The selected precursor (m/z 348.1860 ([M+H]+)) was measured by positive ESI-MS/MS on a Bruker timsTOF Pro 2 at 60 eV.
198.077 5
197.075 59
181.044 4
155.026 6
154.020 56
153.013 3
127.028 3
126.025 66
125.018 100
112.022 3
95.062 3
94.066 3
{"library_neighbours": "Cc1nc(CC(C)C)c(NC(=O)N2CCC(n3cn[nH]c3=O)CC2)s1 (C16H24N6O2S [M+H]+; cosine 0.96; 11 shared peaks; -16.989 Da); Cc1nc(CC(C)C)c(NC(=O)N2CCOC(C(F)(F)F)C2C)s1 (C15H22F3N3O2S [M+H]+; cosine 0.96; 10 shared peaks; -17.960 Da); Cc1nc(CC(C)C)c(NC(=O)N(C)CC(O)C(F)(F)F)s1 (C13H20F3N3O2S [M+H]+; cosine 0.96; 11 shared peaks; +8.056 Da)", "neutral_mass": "347.1780", "formula": "C17H25N5OS", "smiles": "Cc1nc(CC(C)C)c(NC(=O)N2CCC(c3cnn(C)c3)C2)s1"}
